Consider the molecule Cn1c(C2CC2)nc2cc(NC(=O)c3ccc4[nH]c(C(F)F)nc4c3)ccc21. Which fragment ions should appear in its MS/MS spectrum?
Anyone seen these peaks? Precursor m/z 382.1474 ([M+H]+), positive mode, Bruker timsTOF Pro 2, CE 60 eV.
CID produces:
145.077[11%];146.073[14%];167.042[27%] <C8H5F2N2+>;172.088[100%];187.111[71%];189.103[14%];195.040[66%];342.136[29%] <C20H16N5O+>
